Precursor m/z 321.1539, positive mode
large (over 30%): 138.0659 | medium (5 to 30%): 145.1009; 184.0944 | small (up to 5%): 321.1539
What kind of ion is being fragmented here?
[M+H]+
Theoretical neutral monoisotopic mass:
320.1460
Give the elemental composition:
C13H19F3N4O2
The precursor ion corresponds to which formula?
C13H20F3N4O2+
Product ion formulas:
184.0944 C7H13F3NO+; 138.0659 C6H8N3O+
In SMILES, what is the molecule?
Cc1cc(NC(=O)N2CCCC(O)(C(F)(F)F)CC2)n(C)n1
Compound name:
N-(1,3-dimethyl-1H-pyrazol-5-yl)-4-hydroxy-4-(trifluoromethyl)azepane-1-carboxamide
MS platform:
Orbitrap ID-X
Energy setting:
30% (normalized)
